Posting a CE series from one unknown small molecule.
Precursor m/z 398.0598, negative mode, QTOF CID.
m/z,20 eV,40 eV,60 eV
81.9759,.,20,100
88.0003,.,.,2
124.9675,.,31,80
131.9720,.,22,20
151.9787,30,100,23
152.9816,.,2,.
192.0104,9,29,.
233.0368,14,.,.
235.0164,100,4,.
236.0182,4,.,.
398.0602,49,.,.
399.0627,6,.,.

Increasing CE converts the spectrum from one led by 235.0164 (C8H6F3N2OS-) to one led by 81.9759 (C3NS-).
Identify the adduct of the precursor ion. [M-H]-. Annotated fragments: 235.0164 C8H6F3N2OS-, 192.0104 C7H5F3NS-, 151.9787 C4HF3NS-, 131.9720 C4F2NS-, 81.9759 C3NS-. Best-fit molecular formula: C17H13F4N3O2S. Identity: 3-(2-fluorophenyl)-N-{1-[4-(trifluoromethyl)-1,3-thiazol-2-yl]propyl}-1,2-oxazole-5-carboxamide. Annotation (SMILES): CCC(NC(=O)c1cc(-c2ccccc2F)no1)c1nc(C(F)(F)F)cs1.
